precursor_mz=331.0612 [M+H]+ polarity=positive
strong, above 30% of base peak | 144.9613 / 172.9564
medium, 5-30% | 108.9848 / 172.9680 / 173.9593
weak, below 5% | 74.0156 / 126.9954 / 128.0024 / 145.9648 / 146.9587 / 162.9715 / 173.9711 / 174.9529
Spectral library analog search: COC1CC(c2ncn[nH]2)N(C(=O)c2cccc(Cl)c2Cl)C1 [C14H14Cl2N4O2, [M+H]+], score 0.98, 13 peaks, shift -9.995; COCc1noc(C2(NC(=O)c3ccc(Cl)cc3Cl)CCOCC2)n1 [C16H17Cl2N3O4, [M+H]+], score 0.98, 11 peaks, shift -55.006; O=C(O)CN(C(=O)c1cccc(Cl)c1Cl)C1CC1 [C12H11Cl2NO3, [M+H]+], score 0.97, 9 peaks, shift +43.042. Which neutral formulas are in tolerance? C14H16Cl2N2O3 (+0.4 ppm), C10H11FN6O4S (-2.2 ppm), C18H12F2O2S (+4.0 ppm), C15H19ClO2S2 (+7.3 ppm); 101 CHNOPSFCl formulas within 10 ppm. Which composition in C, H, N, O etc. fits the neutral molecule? C14H16Cl2N2O3. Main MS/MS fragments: 172.9564 C7H3Cl2O+, 144.9613 C6H3Cl2+, 108.9848 C6H2Cl+. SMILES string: c1(C(=O)N2CCN(CCC(=O)O)CC2)ccc(Cl)cc1Cl. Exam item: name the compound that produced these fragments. 3-[4-(2,4-dichlorobenzoyl)piperazin-1-yl]propanoic acid. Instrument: Bruker timsTOF Pro 2. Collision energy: 60 eV. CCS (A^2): 177.4.
